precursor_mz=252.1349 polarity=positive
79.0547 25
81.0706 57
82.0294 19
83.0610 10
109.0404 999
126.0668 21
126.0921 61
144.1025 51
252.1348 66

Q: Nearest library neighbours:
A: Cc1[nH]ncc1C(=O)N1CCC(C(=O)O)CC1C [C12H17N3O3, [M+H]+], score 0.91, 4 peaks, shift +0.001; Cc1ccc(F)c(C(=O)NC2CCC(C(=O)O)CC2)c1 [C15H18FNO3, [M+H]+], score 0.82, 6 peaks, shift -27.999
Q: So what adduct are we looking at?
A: [M+H]+
Q: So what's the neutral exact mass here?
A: 251.1270
Q: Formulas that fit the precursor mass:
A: C12H17N3O3 (+2.5 ppm), C10H19F2N3S (+3.4 ppm), C10H22NO4P (-4.1 ppm), C11H22ClNO3 (-4.8 ppm), C12H20ClF2N (+9.5 ppm); 9 CHNOPSFCl formulas within 10 ppm
Q: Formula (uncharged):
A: C12H17N3O3
Q: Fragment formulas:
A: 126.0921 C7H12NO+; 109.0404 C5H5N2O+; 81.0706 C6H9+
Q: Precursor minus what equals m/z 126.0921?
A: C5H6N2O2
Q: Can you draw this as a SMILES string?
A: Cc1[nH]ncc1C(=O)NC1CCC(C(=O)O)CC1
Q: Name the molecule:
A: 4-(5-methyl-1H-pyrazole-4-amido)cyclohexane-1-carboxylic acid
Q: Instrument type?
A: Bruker timsTOF Pro 2
Q: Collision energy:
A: stepped 20/40/60 eV
Q: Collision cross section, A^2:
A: 157.5
